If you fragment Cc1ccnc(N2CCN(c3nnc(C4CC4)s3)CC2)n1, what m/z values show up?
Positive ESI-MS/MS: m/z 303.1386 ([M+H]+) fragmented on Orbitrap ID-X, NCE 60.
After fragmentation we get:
# Product m/z,Intensity,Annotation
68.049,0.08,C4H6N+
74.006,0.06,
94.065,0.07,
102.024,0.08,
109.076,0.09,
111.055,0.12,
125.017,0.10,C5H5N2S+
136.087,1.00,C7H10N3+
160.086,0.08,C9H10N3+
162.102,0.36,C9H12N3+
168.059,0.22,C7H10N3S+
176.118,0.11,
